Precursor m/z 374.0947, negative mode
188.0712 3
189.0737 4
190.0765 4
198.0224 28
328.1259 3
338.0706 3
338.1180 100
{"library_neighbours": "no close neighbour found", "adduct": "[M+Cl]-", "neutral_mass": "339.1253", "formula": "C15H21N3O4S", "precursor_ion": "C15H21ClN3O4S-", "neutral_losses": "ClH (hydrogen chloride) to 338.1180", "smiles": "CC(=O)Nc1ccc(S(=O)(=O)NNC(=O)C2CCCCC2)cc1", "instrument": "Orbitrap ID-X", "collision_energy": "NCE 20%"}
